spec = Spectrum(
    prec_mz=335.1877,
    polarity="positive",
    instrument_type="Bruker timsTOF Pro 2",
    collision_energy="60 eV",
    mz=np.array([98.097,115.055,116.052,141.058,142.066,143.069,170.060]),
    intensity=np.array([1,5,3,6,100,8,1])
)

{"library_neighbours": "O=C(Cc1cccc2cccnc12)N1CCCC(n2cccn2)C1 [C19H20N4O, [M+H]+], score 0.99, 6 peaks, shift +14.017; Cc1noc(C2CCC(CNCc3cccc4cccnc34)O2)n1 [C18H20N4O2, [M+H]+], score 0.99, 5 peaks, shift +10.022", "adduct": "[M+H]+", "candidate_formulas": "C20H22N4O (+3.2 ppm), C14H24F2N4O3 (-3.7 ppm), C10H20F2N10O (+4.4 ppm); 30 CHNOPSFCl formulas within 10 ppm", "formula": "C20H22N4O", "fragments": "142.066 C10H8N+; 141.058 C10H7N+", "groups": "amide; benzene ring; pyridine; piperidine; pyrazole", "smiles": "C1CCCC(Cn2cccn2)N1C(=O)Cc1cccc2cccnc12"}
